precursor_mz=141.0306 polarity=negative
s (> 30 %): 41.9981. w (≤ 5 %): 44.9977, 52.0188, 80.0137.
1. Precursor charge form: [M-H]-
2. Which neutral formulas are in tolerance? C5H6N2O3 (+0.2 ppm), C3H8F2N2S (+1.8 ppm)
3. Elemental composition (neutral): C5H6N2O3
4. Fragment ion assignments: 41.9981 CNO-
5. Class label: Pyrimidines and pyrimidine derivatives
6. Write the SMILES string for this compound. O=c1[nH]cc(CO)c(=O)[nH]1
7. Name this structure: 5-Hydroxymethyluracil
8. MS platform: Orbitrap ID-X
9. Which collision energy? 60% (normalized)
